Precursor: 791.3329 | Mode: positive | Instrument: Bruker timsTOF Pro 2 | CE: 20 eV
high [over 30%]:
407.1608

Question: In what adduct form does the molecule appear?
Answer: [2M+Na]+
Question: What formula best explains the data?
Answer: C19H21FN6O2
